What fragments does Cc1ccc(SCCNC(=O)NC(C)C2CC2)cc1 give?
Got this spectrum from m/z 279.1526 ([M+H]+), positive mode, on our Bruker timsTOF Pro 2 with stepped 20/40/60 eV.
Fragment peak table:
strong (>30%): 123.0268 151.0582
medium (5-30%): 79.0549 77.0394
weak (<5%): 87.0560
